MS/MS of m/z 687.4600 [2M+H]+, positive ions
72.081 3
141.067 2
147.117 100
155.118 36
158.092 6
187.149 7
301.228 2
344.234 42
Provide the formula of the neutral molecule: C20H29N3O2
Sum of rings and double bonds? 8
Groups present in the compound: lactam; urea; benzene ring
Identify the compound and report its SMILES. O=C(NCc1ccc(C(C)(C)C)cc1)NCC1CC(=O)N(C2CC2)C1
Instrument: Bruker timsTOF Pro 2
Energy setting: 40 eV
CCS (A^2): 269.0
